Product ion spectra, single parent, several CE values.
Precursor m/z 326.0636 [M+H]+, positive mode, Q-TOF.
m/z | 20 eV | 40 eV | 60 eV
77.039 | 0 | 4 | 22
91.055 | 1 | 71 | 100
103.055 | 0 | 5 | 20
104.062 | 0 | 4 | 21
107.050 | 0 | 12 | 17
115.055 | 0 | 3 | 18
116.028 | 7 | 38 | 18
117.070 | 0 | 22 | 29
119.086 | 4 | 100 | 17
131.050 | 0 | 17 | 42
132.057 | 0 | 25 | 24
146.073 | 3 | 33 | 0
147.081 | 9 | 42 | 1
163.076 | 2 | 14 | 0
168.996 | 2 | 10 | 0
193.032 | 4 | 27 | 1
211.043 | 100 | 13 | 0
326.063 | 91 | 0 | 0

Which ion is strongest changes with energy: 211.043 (C10H11O3S+) at the low end, 91.055 (C7H7+) at the high end.
formula	C13H15N3O3S2
smiles	c1cc2c(c(S(=O)(=O)N(C)c3nncs3)c1)OC(C)(C)C2
name	N,2,2-trimethyl-N-(1,3,4-thiadiazol-2-yl)-2,3-dihydro-1-benzofuran-7-sulfonamide
